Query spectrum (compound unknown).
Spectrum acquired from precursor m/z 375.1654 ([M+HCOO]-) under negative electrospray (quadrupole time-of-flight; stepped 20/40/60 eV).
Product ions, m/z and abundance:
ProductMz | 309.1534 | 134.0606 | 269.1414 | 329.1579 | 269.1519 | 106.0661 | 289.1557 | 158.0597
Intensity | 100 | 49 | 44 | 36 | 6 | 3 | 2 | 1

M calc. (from [M+HCOO]-): 375.1654 - 44.9982 = 330.1672 Da
Against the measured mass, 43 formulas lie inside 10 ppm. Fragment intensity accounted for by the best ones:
C10H19FN10O2 -1.4 ppm, 100%
C15H21F3N4O +1.4 ppm, 100%
C13H18N10O +2.1 ppm, 100%
C11H23N8O2P -2.9 ppm, 100%
C18H20F2N4 +4.8 ppm, 100%
Both C15H21F3N4O and C13H18N10O account for the product ions equally. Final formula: C15H21F3N4O (+1.4 ppm, RDBE 6).
Identify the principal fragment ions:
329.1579 C15H20F3N4O-, loss of formic acid from the adduct (CH2O2)
309.1534 C15H19F2N4O-, loss of CH3FO2
106.0661 C7H8N-, loss of C9H14F3N3O3
Taken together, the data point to O=C(NCCc1nnc2n1CCC2)C1CCCCC1C(F)(F)F (C15H21F3N4O).
